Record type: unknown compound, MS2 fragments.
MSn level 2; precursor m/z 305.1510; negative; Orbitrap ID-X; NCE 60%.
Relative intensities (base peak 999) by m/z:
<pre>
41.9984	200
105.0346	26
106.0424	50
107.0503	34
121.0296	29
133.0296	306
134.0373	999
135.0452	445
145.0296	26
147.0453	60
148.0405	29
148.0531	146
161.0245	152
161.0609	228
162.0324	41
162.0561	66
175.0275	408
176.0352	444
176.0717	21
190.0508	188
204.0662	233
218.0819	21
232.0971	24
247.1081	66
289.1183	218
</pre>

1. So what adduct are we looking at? [M-H]-
2. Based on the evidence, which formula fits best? C16H22N2O4
3. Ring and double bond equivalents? 7
4. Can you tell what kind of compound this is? Hydroxycinnamic acids and derivatives
5. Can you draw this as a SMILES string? COc1cc(C=CC(=O)NCCCCNC(C)=O)ccc1O
6. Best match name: (E)-N-(4-acetamidobutyl)-3-(4-hydroxy-3-methoxyphenyl)prop-2-enamide
